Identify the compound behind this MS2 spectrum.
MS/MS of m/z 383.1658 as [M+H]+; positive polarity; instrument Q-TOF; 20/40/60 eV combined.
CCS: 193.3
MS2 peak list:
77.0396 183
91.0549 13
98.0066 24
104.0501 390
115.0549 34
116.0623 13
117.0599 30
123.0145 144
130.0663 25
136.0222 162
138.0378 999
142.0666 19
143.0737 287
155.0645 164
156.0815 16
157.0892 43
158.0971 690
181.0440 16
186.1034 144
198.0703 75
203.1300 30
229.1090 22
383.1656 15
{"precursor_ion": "C19H23N6OS+", "diagnostic_ions": "77.0396 = phenyl", "formula": "C19H22N6OS", "groups": "urea, benzene ring, thiazole", "smiles": "C1(C(NC(=O)NC(C)(C)c2cn(-c3ccccc3)nn2)c2nccs2)CC1"}
